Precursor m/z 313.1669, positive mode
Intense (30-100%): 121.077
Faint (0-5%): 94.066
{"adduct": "[M+H]+", "neutral_mass": "312.1586", "candidate_formulas": "C14H29FO2S2 (+1.0 ppm), C17H20N4O2 (+3.2 ppm), C13H26ClFN2O3 (-6.3 ppm), C15H30Cl2O2 (-8.5 ppm), C14H21F5N2 (-9.2 ppm); 31 CHNOPSFCl formulas within 10 ppm", "formula": "C17H20N4O2", "fragments": "121.077 C7H9N2+", "smiles": "c1nn2c(c1CNc1nc3cc(CCOC)ccc3o1)CCC2", "instrument": "Bruker timsTOF Pro 2", "collision_energy": "40 eV", "ccs": "177.7"}
